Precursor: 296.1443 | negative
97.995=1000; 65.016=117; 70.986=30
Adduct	[M-H]-
Candidate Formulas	C14H23N3O2S (+1.6 ppm), C9H24ClN7S (+4.5 ppm), C16H24ClNO2 (+6.8 ppm), C15H24NO3P (+7.4 ppm); 22 CHNOPSFCl formulas within 10 ppm
Formula	C14H23N3O2S
Groups	alcohol; urea; thiazole
Smiles	CC(C)(C)c1cnc(NC(=O)NC2CC(O)C2(C)C)s1
Instrument	Bruker timsTOF Pro 2
Collision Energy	60 eV
Ccs	180.6
